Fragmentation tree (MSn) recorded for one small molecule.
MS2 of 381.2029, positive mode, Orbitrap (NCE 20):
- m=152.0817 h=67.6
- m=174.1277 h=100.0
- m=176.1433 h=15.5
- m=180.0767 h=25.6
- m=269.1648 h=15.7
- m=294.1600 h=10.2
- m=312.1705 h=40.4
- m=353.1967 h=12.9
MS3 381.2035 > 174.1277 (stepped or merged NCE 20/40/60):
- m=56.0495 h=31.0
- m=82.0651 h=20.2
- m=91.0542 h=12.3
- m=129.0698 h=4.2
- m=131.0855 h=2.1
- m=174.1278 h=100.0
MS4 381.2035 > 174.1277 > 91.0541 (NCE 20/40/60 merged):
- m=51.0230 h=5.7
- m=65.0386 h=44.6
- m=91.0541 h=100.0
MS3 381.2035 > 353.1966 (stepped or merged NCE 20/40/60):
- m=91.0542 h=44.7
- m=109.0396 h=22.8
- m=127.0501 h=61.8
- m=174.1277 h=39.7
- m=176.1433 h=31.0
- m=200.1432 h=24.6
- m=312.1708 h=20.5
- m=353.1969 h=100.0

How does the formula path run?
C20H25N6O2+ -(C8H9N5O2)-> C12H16N+ -(C5H9N)-> C7H7+
C20H25N6O2+ -(N2)-> C20H25N4O2+
- Selected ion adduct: [M+H]+
- What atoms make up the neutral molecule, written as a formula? C20H24N6O2
- Structure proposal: Cc1nnc(Cn2nnc(C(=O)N3CCC(Cc4ccccc4)CC3)c2C)o1
